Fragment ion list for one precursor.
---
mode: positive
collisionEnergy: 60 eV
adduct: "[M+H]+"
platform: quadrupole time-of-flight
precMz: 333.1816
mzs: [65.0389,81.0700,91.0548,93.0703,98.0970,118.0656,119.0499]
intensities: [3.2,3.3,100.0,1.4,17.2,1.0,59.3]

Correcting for [M+H]+, the parent compound comes out at 333.1816 - 1.0073 = 332.1743 Da.
Formula: C18H24N2O4, +2.2 ppm, RDBE 8 (one of 35 candidates at 10 ppm).
Diagnostic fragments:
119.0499 C8H7O+, loss of C10H18N2O3
98.0970 C6H12N+, loss of C12H13NO4
91.0548 C7H7+, loss of C11H18N2O4
81.0700 C6H9+, loss of C12H16N2O4
65.0389 C5H5+, loss of C13H20N2O4
These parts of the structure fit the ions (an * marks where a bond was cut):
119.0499 *C(=O)c1ccccc1C
98.0970 *NC1(*)CCCCC1
91.0548 *c1ccccc1C
81.0700 *C1(*)CCCCC1
Result: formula C18H24N2O4, SMILES Cc1ccccc1C(=O)NCCC(=O)NC1(C(=O)O)CCCCC1
